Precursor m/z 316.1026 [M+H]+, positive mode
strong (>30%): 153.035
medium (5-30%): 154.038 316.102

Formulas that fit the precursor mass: C15H14FN5S (-0.2 ppm), C14H18FNO4S (+4.0 ppm), C11H23Cl2N3OS (+4.6 ppm), C10H20F2N3O2PS (-9.1 ppm); 45 CHNOPSFCl formulas within 10 ppm
State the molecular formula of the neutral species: C14H18FNO4S
Elucidated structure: COc1cc(C(=O)N(C)CC2CCS(=O)(=O)C2)ccc1F
Instrument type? Bruker timsTOF Pro 2
Collision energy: 20 eV
